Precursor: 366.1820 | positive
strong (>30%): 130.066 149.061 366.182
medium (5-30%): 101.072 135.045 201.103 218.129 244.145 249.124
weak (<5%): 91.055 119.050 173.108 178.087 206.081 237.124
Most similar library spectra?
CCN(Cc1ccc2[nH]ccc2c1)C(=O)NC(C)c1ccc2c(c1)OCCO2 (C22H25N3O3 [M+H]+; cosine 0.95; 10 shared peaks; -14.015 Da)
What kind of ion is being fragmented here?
[M+H]+
Write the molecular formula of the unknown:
C21H23N3O3
Give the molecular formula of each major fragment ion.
218.129 C12H16N3O+; 149.061 C9H9O2+; 135.045 C8H7O2+; 130.066 C9H8N+; 101.072 C4H9N2O+
SMILES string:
CCN(Cc1ccc2[nH]ccc2c1)C(=O)NC(C)c1ccc2c(c1)OCO2
Instrument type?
Bruker timsTOF Pro 2
Energy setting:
20 eV
CCS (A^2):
184.6
